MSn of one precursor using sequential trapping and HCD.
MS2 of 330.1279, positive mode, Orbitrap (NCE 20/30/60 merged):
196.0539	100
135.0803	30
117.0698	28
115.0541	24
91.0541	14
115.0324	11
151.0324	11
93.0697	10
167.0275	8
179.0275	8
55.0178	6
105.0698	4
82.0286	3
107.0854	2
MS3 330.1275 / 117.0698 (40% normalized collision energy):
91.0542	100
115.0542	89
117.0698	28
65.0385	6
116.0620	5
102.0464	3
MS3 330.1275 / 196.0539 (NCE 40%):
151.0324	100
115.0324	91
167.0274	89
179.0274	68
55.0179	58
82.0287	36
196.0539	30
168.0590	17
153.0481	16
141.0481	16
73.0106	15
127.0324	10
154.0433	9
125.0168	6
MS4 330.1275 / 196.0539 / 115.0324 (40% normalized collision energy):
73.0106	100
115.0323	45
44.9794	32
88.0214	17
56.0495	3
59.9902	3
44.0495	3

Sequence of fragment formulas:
C17H20N3O2S+, minus C8H11N3O2S gives C9H9+
C17H20N3O2S+, minus C9H10O gives C8H10N3OS+
1. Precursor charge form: [M+H]+
2. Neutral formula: C17H19N3O2S
3. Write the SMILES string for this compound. Cc1cn2c(=O)cc(CNC(CO)c3ccccc3C)nc2s1
